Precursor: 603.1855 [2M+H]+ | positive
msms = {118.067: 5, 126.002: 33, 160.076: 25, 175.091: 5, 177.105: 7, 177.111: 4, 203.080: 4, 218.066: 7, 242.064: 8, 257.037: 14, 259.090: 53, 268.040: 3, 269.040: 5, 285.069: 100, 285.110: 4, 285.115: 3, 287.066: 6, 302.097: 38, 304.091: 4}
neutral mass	301.0885
formula	C15H15N3O2S
fragments	285.069 C15H13N2O2S+, 259.090 C14H15N2OS+, 242.064 C14H12NOS+, 160.076 C10H10NO+, 126.002 C5H4NOS+
smiles	Cc1nscc1C(=O)N1CCCc2cc(C(N)=O)ccc21
instrument	Bruker timsTOF Pro 2
collision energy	60 eV
ccs	234.3
